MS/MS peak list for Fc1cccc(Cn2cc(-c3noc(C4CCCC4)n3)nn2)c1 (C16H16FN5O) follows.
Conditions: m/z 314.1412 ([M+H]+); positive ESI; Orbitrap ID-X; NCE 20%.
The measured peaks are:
mass_to_charge = 109.0445 h = 100 / mass_to_charge = 314.1407 h = 93 / mass_to_charge = 69.0697 h = 37 / mass_to_charge = 190.0772 h = 21 / mass_to_charge = 163.0663 h = 12 / mass_to_charge = 97.0645 h = 7 / mass_to_charge = 145.0757 h = 3 / mass_to_charge = 148.0554 h = 2.
